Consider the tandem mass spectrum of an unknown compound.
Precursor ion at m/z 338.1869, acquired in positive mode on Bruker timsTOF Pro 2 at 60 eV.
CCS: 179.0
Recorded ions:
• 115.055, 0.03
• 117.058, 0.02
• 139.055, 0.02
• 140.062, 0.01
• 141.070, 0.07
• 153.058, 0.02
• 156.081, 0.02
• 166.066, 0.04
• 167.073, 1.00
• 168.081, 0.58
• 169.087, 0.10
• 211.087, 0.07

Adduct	[M+H]+
Formula	C20H23N3O2
Name	3-cyclopropyl-N-{[3-(pyridin-2-yl)phenyl]methyl}morpholine-4-carboxamide
Smiles	O=C(NCc1cccc(-c2ccccn2)c1)N1CCOCC1C1CC1
